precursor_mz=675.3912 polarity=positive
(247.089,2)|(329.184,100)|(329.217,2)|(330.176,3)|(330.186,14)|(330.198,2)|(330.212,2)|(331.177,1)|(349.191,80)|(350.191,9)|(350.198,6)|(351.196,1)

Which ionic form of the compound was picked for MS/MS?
[2M+Na]+
Neutral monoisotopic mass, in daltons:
326.2006
What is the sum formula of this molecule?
C17H27FN2O3
Which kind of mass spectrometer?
Bruker timsTOF Pro 2
Collision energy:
60 eV
Collision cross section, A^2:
246.7
